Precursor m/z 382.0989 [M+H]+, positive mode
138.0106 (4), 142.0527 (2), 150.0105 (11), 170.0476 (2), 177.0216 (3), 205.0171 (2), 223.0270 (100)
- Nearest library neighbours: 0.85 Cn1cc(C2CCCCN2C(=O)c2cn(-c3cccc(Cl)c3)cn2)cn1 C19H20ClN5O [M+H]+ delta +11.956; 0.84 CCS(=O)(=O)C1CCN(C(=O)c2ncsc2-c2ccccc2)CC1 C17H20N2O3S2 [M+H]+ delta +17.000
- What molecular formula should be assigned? C17H20ClN3O3S
- Translate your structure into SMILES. CS(=O)(=O)CC1CCN(C(=O)c2cn(-c3cccc(Cl)c3)cn2)CC1
- So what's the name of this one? 1-[1-(3-chlorophenyl)-1H-imidazole-4-carbonyl]-4-(methanesulfonylmethyl)piperidine
- MS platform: Orbitrap ID-X
- Which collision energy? NCE 60
